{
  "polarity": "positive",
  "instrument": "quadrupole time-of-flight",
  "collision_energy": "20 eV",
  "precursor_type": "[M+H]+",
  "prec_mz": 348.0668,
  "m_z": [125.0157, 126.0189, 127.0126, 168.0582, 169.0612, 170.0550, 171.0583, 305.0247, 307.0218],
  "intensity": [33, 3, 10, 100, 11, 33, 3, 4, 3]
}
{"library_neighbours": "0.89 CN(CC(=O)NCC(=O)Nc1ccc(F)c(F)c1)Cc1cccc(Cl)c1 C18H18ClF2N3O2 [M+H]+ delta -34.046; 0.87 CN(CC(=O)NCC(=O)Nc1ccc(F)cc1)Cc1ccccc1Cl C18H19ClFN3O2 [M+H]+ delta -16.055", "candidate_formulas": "C14H18ClNO5S (+0.3 ppm), C17H15Cl2N3O (+0.9 ppm), C10H19FNO7PS (-2.5 ppm), C15H20Cl2NO2P (-3.9 ppm); 103 CHNOPSFCl formulas within 10 ppm", "formula": "C17H15Cl2N3O", "fragments": "168.0582 C9H11ClN+, 125.0157 C7H6Cl+", "smiles": "N(C)(Cc1ccc(Cl)cc1)Cc1nnc(-c2ccc(Cl)cc2)o1"}
